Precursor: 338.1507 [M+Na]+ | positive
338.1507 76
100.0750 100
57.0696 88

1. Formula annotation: C14H25N3O3S
2. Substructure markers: 57.0696 = butyl cation
3. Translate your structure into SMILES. CC(=O)NCCCNC(=O)C1CSCN1C(=O)C(C)(C)C
4. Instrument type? Orbitrap ID-X
5. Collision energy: 45% (normalized)
